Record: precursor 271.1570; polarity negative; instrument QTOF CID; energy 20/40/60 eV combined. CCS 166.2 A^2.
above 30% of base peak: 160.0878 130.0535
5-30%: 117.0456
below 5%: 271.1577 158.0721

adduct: [M-H]-
neutral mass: 272.1637
precursor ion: C15H19N4O-
fragments: 160.0878 C9H10N3-; 130.0535 C8H6N2-; 117.0456 C7H5N2-
formula: C15H20N4O
rdbe: 8
groups: urea, benzene ring, imidazole
smiles: CN(Cc1nc2ccccc2[nH]1)C(=O)NC1CCCC1
name: 3-[(1H-1,3-benzodiazol-2-yl)methyl]-1-cyclopentyl-3-methylurea
